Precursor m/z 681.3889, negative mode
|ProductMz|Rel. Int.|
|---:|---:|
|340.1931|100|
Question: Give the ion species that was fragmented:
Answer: [2M-H]-
Question: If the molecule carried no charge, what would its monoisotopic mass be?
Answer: 341.1991
Question: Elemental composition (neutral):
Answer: C21H27NO3
Question: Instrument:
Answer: Bruker timsTOF Pro 2
Question: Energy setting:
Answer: 60 eV
Question: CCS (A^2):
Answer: 256.8
